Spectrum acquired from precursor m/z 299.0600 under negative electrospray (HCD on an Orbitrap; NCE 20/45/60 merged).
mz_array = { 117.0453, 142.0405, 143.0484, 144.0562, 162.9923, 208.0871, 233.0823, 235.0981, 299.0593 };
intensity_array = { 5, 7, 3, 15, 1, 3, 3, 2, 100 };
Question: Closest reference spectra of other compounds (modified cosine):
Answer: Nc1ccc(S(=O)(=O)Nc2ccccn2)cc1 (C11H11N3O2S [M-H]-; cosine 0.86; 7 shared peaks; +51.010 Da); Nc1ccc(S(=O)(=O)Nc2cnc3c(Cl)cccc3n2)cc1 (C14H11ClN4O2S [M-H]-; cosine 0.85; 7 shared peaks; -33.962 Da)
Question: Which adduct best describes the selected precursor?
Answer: [M-H]-
Question: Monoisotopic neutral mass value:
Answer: 300.0681
Question: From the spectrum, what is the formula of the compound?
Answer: C14H12N4O2S
Question: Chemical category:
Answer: Benzodiazines
Question: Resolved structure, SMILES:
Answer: Nc1ccc(S(=O)(=O)Nc2cnc3ccccc3n2)cc1
Question: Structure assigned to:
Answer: sulfaquinoxaline
